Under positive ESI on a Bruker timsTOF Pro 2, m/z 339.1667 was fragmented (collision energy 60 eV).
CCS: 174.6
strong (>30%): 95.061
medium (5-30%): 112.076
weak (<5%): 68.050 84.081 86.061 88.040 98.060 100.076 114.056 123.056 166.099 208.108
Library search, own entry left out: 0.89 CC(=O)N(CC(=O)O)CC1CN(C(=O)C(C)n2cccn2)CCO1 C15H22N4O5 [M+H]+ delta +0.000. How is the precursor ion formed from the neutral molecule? [M+H]+. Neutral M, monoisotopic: 338.1590. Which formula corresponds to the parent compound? C15H22N4O5. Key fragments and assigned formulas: 112.076 C6H10NO+; 100.076 C5H10NO+; 95.061 C5H7N2+. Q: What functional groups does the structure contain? carboxylic acid; amide; morpholine; pyrazole. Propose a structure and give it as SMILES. CC(=O)N(CC(=O)O)CC1CN(C(=O)Cn2cc(C)cn2)CCO1.
